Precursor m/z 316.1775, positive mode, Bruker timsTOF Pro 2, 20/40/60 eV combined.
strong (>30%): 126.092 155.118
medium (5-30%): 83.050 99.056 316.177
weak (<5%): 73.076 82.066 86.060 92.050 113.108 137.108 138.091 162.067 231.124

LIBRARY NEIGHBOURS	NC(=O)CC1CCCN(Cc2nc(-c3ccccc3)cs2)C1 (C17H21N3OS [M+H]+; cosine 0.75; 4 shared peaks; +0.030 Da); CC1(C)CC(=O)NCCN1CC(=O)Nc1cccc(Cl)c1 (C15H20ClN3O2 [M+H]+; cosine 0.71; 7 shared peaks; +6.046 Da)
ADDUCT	[M+H]+
FORMULA	C16H21N5O2
PRECURSOR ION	C16H22N5O2+
FRAGMENTS	155.118 C8H15N2O+; 126.092 C7H12NO+; 99.056 C4H7N2O+; 83.050 C5H7O+; 82.066 C5H8N+
SMILES	Cc1ccnc(-c2noc(CN3CCNC(=O)CC3(C)C)n2)c1
